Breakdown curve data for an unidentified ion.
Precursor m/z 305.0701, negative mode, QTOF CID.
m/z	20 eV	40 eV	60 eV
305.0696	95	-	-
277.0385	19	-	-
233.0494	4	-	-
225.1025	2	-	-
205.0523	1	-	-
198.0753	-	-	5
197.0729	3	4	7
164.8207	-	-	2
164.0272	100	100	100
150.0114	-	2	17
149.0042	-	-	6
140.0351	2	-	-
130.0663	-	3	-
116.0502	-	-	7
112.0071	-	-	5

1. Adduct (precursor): [M-H]-
2. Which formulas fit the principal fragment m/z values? 277.0385 C13H10ClN2O3-, 164.0272 C9H7ClN-, 150.0114 C8H5ClN-
3. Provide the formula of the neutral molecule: C15H15ClN2O3
4. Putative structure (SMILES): Cn1c(C(=O)NC2(C(=O)O)CCC2)c(Cl)c2ccccc21
5. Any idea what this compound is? 1-(3-chloro-1-methyl-1H-indole-2-amido)cyclobutane-1-carboxylic acid
